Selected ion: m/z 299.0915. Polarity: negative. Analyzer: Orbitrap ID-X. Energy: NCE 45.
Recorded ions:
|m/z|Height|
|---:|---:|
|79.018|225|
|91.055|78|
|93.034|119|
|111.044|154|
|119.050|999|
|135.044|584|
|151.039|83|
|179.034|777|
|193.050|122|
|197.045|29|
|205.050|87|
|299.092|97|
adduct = [M-H]-
neutral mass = 300.0998
fragments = 179.034 C9H7O4-, 135.044 C8H7O2-, 119.050 C8H7O-
formula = C17H16O5
np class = Shikimates and Phenylpropanoids; Flavonoids
name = Farrerol
smiles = Cc1c(O)c(C)c2c(c1O)C(=O)CC(c1ccc(O)cc1)O2
reported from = Rhododendron dauricum, Rhododendron farrerae, Bauhinia glauca, Rhododendron spinuliferum, among others
